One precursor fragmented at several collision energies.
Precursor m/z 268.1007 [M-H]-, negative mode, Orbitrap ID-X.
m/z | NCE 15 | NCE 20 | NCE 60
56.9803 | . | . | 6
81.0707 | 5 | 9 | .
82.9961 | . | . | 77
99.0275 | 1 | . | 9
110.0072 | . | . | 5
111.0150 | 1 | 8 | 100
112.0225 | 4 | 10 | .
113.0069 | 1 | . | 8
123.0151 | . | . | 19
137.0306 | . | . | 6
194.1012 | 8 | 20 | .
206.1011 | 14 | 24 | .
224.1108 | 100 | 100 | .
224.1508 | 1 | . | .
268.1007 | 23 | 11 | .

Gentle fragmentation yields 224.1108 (C12H18NOS-) as the main ion, while stronger fragmentation makes 111.0150 (C5H5NS-) the main ion.
FRAGMENTS	224.1108 C12H18NOS-, 206.1011 C12H16NS-, 194.1012 C11H16NS-, 123.0151 C6H5NS-, 111.0150 C5H5NS-, 82.9961 C4H3S-
FORMULA	C13H19NO3S
SMILES	O=C(O)c1sccc1CN1CCCCCC1CO
